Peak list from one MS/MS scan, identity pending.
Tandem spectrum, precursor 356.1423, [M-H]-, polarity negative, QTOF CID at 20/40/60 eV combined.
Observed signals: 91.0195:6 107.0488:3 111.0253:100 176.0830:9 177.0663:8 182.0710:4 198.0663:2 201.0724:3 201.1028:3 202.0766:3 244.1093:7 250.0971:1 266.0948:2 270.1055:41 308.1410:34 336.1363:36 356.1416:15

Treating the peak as [M-H]- leaves a neutral of 356.1423 + 1.0073 = 357.1496 Da.
Formula: C19H20FN3O3, +2.0 ppm, RDBE 11 (one of 67 candidates at 10 ppm).
Given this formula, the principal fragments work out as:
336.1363 C19H18N3O3-, loss of hydrogen fluoride (FH)
308.1410 C18H18N3O2-, loss of CHFO
270.1055 C15H13FN3O-, loss of C4H6O2
244.1093 C13H14N3O2-, loss of C6H5FO
177.0663 C9H9N2O2-, loss of C10H10FNO
176.0830 C9H10N3O-, loss of C10H9FO2
111.0253 C6H4FO-, loss of C13H15N3O2
These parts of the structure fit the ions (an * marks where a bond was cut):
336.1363 *c1ccccc1OC(CC)C(=O)Nc1ccc(NC(=O)C2CC2)nc1
244.1093 *C(CC)C(=O)Nc1ccc(NC(=O)C2CC2)nc1
177.0663 *OC(CC)C(=O)Nc1ccc(*)nc1
176.0830 *Nc1ccc(NC(=O)C2CC2)nc1
With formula C19H20FN3O3, the structure that explains the spectrum is CCC(Oc1ccccc1F)C(=O)Nc1ccc(NC(=O)C2CC2)nc1.
